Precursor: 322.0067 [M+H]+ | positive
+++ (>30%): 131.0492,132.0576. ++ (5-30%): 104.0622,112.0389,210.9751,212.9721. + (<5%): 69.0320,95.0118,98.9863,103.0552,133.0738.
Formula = C14H12BrNO3
Groups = amide; benzene ring; furan; aryl bromide
Name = N-(8-bromo-3,4-dihydro-2H-1-benzopyran-4-yl)furan-3-carboxamide
Smiles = O=C(NC1CCOc2c(Br)cccc21)c1ccoc1
Instrument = Bruker timsTOF Pro 2
Collision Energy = 40 eV
Ccs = 162.4
